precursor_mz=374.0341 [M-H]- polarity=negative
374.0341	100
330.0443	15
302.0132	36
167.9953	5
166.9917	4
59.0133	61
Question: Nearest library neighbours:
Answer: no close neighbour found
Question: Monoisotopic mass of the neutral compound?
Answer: 375.0429
Question: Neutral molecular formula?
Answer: C19H15Cl2NO3
Question: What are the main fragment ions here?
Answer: 330.0443 C18H14Cl2NO-, 302.0132 C16H10Cl2NO-, 59.0133 C2H3O2-
Question: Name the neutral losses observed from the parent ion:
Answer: CO2 (carbon dioxide) to 330.0443
Question: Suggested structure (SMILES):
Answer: O=C(O)CCCc1nc(-c2ccc(Cl)c(Cl)c2)c(-c2ccccc2)o1
Question: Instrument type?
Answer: Orbitrap ID-X, MSn scans merged into one pseudo-MS2
Question: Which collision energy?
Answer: stepped or merged NCE 20/30/40/60
